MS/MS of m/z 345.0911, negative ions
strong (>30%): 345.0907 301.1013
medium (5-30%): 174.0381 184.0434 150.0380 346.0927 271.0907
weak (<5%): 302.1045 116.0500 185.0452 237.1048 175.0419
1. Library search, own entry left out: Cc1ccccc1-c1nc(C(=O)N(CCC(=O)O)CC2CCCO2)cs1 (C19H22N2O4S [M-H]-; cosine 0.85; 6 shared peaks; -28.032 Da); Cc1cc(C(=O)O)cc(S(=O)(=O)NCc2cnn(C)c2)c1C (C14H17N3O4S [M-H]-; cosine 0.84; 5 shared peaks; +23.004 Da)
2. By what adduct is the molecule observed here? [M-H]-
3. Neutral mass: 346.0987
4. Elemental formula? C17H18N2O4S
5. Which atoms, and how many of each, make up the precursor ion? C17H17N2O4S-
6. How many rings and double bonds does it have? 10
7. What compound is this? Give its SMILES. O=C(O)C1(NC(=O)c2csc(-c3ccccc3C)n2)CCOCC1
8. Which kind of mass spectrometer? Bruker timsTOF Pro 2
9. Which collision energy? stepped 20/40/60 eV
10. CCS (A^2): 186.0
